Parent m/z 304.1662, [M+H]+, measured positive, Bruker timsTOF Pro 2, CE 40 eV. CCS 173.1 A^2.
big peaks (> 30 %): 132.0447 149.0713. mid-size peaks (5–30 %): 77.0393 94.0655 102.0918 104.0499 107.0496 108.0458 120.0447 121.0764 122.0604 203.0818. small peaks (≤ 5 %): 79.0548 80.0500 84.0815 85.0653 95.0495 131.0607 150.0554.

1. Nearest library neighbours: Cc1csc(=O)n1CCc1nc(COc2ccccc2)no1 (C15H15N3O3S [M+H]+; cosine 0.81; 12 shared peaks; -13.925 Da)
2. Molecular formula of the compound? C16H21N3O3
3. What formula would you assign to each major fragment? 203.0818 C11H11N2O2+, 149.0713 C8H9N2O+, 107.0496 C7H7O+, 102.0918 C5H12NO+, 94.0655 C6H8N+, 85.0653 C5H9O+, 80.0500 C5H6N+, 77.0393 C6H5+
4. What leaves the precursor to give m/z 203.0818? C5H11NO
5. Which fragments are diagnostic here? 77.0393 = phenyl
6. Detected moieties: amide, benzene ring
7. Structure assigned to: 2,2-dimethyl-N-{2-[3-(phenoxymethyl)-1,2,4-oxadiazol-5-yl]ethyl}propanamide
8. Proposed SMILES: CC(C)(C)C(=O)NCCc1nc(COc2ccccc2)no1
